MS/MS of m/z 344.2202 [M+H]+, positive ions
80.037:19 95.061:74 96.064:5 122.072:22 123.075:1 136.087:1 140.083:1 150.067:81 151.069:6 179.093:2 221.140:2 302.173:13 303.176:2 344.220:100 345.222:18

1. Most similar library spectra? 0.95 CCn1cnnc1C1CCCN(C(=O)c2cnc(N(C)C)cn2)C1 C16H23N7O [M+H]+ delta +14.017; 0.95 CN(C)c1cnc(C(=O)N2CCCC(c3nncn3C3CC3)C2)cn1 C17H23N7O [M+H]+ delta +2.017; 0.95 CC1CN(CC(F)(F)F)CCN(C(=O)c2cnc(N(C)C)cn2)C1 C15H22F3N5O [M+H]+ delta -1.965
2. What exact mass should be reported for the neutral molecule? 343.2121
3. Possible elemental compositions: C17H25N7O (+2.5 ppm), C17H33N3S2 (+3.9 ppm), C19H34ClNS (+8.4 ppm); 23 CHNOPSFCl formulas within 10 ppm
4. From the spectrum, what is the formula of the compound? C17H25N7O
5. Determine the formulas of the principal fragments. 302.173 C14H20N7O+, 150.067 C7H8N3O+, 122.072 C6H8N3+, 95.061 C5H7N2+, 80.037 C4H4N2+
6. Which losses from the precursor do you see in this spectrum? C3H6 (propene) to 302.173
7. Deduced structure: CC(C)n1cnnc1C1CCCN(C(=O)c2cnc(N(C)C)cn2)C1
8. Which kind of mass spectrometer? Bruker timsTOF Pro 2
9. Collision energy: stepped 20/40/60 eV
10. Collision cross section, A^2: 186.4
